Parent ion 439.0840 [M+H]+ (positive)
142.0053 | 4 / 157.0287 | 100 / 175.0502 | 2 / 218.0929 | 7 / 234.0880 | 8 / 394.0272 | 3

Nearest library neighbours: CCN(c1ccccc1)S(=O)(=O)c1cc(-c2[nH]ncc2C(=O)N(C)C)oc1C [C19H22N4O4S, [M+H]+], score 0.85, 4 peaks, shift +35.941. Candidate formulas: C18H19ClN4O5S (+0.6 ppm), C11H10F4N10O5 (-1.0 ppm), C10H16F5N8O2PS (-1.7 ppm), C14H12F2N10O3S (-3.5 ppm), C13H19ClF4N4O4S (+3.6 ppm); 169 CHNOPSFCl formulas within 5 ppm. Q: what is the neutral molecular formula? C18H19ClN4O5S. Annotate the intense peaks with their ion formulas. 394.0272 C16H13ClN3O5S+; 218.0929 C11H12N3O2+; 142.0053 C6H5ClNO+. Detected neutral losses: C2H7N (dimethylamine or ethylamine) to 394.0272. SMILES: COc1ccc(Cl)cc1NS(=O)(=O)c1cc(-c2[nH]ncc2C(=O)N(C)C)oc1C. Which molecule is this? 5-{4-[(5-CHLORO-2-METHOXYPHENYL)SULFAMOYL]-5-METHYLFURAN-2-YL}-N,N-DIMETHYL-1H-PYRAZOLE-4-CARBOXAMIDE. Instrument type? Orbitrap ID-X. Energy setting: NCE 30.
